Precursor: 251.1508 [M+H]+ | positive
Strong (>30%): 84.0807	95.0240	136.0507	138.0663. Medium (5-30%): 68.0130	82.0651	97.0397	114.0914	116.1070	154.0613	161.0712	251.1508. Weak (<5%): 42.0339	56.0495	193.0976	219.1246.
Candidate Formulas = C12H18N4O2 (+2.2 ppm), C9H19FN4O3 (-2.4 ppm), C12H26OS2 (+4.1 ppm), C10H23N2O3P (-4.4 ppm)
Formula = C12H18N4O2
Smiles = COC1CCCN(C(=O)c2cnc(C)nc2N)C1
Instrument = Orbitrap ID-X
Collision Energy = NCE 45%
